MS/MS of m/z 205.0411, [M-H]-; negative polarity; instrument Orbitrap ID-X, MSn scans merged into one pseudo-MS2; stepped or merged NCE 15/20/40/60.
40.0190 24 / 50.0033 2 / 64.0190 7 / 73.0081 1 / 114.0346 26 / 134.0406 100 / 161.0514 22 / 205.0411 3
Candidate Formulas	C5H8ClFN6 (+0.4 ppm), C10H7FN2O2 (-3.8 ppm), C5H10N4O3S (+4.9 ppm); 5 CHNOPSFCl formulas within 5 ppm
Formula	C10H7FN2O2
Precursor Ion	C10H6FN2O2-
Fragments	161.0514 C9H6FN2-
Neutral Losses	CO2 (carbon dioxide) to 161.0514
Smiles	O=C(O)c1cc(F)ccc1-n1cccn1
Name	5-FLUORO-2-(1H-PYRAZOL-1-YL)BENZOIC ACID
